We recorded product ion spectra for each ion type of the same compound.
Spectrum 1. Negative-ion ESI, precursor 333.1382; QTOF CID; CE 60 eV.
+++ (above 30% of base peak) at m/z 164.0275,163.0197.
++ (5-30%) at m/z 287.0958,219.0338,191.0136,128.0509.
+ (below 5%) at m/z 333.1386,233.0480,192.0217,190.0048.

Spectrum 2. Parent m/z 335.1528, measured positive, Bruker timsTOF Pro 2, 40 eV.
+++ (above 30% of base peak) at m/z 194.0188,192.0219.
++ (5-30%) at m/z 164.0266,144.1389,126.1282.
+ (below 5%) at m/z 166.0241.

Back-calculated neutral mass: 334.1455 from 333.1382 as [M-H]-, 334.1455 from 335.1528 as [M+H]+.
FORMULA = C18H23ClN2O2
FRAGMENTS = from the [M+H]+ precursor, 192.0219 C10H7ClNO+; 164.0266 C9H7ClN+; 144.1389 C8H18NO+; 126.1282 C8H16N+
SMILES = CCC1(CO)CCCN(C(=O)c2c(C)[nH]c3ccc(Cl)cc23)C1
